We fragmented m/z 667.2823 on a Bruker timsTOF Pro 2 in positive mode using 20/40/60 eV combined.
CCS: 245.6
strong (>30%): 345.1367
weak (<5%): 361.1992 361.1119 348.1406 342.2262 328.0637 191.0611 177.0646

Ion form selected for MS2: [2M+Na]+. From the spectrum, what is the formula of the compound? C15H22N4O2S. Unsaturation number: 7.
